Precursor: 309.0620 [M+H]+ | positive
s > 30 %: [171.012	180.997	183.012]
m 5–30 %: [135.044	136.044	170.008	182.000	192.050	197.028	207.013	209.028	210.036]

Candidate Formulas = C12H12ClF3N2O2 (+2.5 ppm), C9H17N4O2PS2 (+5.4 ppm), C15H13FO4S (+9.3 ppm); 71 CHNOPSFCl formulas within 10 ppm
Formula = C12H12ClF3N2O2
Precursor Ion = C12H13ClF3N2O2+
Rdbe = 6
Groups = amide; aniline nitrogen; benzene ring; morpholine; aryl fluoride; aryl chloride
Smiles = O=C(Nc1ccc(Cl)c(F)c1N1CCOCC1)C(F)F
Name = N-[4-chloro-3-fluoro-2-(morpholin-4-yl)phenyl]-2,2-difluoroacetamide
Instrument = Bruker timsTOF Pro 2
Collision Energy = 60 eV
Ccs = 158.9
